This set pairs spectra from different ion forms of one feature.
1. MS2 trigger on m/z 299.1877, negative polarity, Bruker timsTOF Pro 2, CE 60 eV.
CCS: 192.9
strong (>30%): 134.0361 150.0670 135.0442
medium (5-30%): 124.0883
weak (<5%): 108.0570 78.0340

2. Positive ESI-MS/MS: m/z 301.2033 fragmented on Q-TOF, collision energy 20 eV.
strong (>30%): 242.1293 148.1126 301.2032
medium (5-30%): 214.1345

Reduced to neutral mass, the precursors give 300.1950 from 299.1877 as [M-H]-, 300.1960 from 301.2033 as [M+H]+.
1. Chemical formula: C17H24N4O
2. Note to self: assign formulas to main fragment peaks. from the [M+H]+ precursor, 242.1293 C14H16N3O+, 214.1345 C13H16N3+, 148.1126 C10H14N+
3. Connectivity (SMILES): CCN(C)C(C(=O)Nc1cc(C(C)C)n[nH]1)c1ccccc1
